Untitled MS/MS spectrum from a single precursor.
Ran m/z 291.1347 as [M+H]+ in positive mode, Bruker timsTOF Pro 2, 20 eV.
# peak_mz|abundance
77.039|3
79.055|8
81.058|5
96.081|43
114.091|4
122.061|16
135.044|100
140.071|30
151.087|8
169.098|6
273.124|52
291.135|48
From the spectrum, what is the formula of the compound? C15H18N2O4
Detected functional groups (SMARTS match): alcohol, urea, benzene ring
SMILES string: O=C(NCc1cccc2c1OCO2)N1CC(O)(C2CC2)C1
